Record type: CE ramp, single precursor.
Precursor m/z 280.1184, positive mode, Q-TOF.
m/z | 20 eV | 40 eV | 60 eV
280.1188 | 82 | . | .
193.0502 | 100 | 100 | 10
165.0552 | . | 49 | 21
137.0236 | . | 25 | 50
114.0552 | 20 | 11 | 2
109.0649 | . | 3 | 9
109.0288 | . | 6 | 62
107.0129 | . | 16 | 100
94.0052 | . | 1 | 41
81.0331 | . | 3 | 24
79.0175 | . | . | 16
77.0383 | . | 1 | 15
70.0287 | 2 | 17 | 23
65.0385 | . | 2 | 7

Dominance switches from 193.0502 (C10H9O4+) to 107.0129 (C6H3O2+) across the collision energy range.
Q: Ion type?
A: [M+H]+
Q: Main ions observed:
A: 193.0502 C10H9O4+; 165.0552 C9H9O3+; 137.0236 C7H5O3+; 114.0552 C5H8NO2+; 109.0288 C6H5O2+; 107.0129 C6H3O2+; 81.0331 C5H5O+; 79.0175 C5H3O+
Q: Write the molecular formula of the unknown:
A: C14H17NO5
Q: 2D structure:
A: COc1cc(C(=O)N2CCOCC2)cc2c1OCCO2
Q: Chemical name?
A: 4-(8-methoxy-2,3-dihydro-1,4-benzodioxine-6-carbonyl)morpholine
